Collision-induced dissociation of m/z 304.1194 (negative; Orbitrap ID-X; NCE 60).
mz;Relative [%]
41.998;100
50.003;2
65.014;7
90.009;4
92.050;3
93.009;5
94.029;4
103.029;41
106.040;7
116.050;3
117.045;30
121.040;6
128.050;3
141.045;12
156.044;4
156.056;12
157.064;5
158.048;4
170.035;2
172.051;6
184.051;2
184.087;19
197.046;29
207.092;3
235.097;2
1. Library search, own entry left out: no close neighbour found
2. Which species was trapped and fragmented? [M-H]-
3. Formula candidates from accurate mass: C7H21F2N7S2 (-0.4 ppm), C17H23NS2 (-1.7 ppm), C17H15N5O (-3.2 ppm); 16 CHNOPSFCl formulas within 5 ppm
4. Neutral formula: C17H15N5O
5. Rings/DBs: 13
6. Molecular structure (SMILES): Cc1cn(-c2ccccc2)nc1C=NNC(=O)c1ccncc1
